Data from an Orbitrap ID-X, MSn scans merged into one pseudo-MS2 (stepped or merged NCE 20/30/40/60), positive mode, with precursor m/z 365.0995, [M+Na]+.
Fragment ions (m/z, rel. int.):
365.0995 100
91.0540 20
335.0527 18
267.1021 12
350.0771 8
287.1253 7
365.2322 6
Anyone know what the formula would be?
C19H18O6
Assigned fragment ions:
335.0527 C17H12NaO6+, 267.1021 C17H15O3+, 91.0540 C7H7+
Classification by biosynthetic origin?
Shikimates and Phenylpropanoids; Flavonoids; Flavones
Annotated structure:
COc1ccc(-c2cc(=O)c3c(OC)c(OC)c(OC)cc3o2)cc1
State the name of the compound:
Scutellarein tetramethyl ether
